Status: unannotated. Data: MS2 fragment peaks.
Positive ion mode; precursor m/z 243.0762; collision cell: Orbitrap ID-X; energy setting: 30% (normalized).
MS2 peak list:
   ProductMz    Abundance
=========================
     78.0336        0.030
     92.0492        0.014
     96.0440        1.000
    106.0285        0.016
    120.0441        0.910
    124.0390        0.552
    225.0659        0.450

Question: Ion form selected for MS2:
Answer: [M+H]+
Question: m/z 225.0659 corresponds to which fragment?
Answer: C13H9N2O2+
Question: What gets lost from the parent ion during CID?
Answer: H2O (water) to 225.0659
Question: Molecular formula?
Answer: C13H10N2O3
Question: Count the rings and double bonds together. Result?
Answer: 10
Question: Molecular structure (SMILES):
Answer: O=C(O)c1ccc(NC(=O)c2ccccn2)cc1
Question: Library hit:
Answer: 4-(pyridine-2-amido)benzoic acid
